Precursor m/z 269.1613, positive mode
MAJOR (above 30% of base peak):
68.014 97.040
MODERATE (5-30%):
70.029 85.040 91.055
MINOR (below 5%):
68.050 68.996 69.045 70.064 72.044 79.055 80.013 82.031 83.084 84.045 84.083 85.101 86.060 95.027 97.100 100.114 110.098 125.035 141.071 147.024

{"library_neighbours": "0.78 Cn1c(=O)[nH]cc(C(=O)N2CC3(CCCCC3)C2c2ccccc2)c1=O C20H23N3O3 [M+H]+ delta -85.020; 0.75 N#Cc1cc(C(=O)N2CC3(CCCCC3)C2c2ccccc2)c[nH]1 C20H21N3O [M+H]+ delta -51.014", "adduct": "[M+H]+", "neutral_mass": "268.1535", "formula": "C12H20N4O3", "precursor_ion": "C12H21N4O3+", "smiles": "COC(=O)c1cn(CC(=O)NC(C)C(C)(C)C)nn1", "name": "methyl 1-{[(3,3-dimethylbutan-2-yl)carbamoyl]methyl}-1H-1,2,3-triazole-4-carboxylate", "instrument": "Bruker timsTOF Pro 2", "collision_energy": "60 eV", "ccs": "170.0"}
